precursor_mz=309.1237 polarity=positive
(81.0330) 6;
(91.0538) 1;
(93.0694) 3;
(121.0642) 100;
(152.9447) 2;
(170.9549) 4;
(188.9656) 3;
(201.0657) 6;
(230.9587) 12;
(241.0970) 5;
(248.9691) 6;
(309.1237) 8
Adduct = [M+H-H2O]+
Candidate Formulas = C18H18N2O4 (+1.0 ppm), C10H22N4O6S (+3.0 ppm), C13H19ClN6O2 (+3.6 ppm); 23 CHNOPSFCl formulas within 5 ppm
Formula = C18H18N2O4
Smiles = o1nc(C(=O)NCC(C)(O)Cc2ccco2)cc1-c1ccccc1
Instrument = Orbitrap ID-X
Collision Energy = NCE 15%
